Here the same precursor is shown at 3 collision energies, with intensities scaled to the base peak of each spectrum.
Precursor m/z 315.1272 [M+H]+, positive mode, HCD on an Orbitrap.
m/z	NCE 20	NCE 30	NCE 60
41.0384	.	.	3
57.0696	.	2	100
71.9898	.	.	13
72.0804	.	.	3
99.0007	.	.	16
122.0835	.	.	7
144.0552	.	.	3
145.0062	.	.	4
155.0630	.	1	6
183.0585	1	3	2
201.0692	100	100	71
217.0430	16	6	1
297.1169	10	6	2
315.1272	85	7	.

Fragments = 297.1169 C16H17N4S+, 99.0007 C3H3N2S+, 57.0696 C4H9+
Formula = C16H18N4OS
Smiles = CC(C)CNc1nc(C(=O)Nc2cccc3[nH]ccc23)cs1
